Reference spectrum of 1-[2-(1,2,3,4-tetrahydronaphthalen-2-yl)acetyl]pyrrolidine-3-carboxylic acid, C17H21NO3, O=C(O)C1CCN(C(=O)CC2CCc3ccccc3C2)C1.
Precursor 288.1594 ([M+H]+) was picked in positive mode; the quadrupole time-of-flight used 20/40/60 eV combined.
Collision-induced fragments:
peak(129.0701, 100)(C10H9+) peak(116.0704, 64)(C5H10NO2+) peak(288.1597, 45)(C17H22NO3+) peak(128.0623, 23)(C10H8+) peak(98.0604, 22)(C5H8NO+) peak(91.0547, 15)(C7H7+) peak(127.0545, 8)(C10H7+) peak(131.0859, 6)(C10H11+) peak(145.1012, 5)(C11H13+) peak(115.0546, 4)(C9H7+) peak(70.0655, 4)(C4H8N+) peak(105.0702, 3)(C8H9+)
